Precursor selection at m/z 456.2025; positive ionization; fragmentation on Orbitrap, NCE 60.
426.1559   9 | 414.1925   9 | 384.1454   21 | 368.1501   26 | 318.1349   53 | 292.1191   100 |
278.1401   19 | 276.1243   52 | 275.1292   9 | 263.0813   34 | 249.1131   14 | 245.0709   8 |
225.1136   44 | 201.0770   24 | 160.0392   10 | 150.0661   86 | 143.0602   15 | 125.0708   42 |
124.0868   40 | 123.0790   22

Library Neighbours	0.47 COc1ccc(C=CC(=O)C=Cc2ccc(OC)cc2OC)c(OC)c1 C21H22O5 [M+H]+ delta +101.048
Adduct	[M+H]+
Neutral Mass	455.1957
Formula	C26H25N5O3
Smiles	CCOc1cc(C2CC(=O)Nc3c2c(-c2ccccc2)nn3-c2nc(C)cc(C)n2)ccc1O
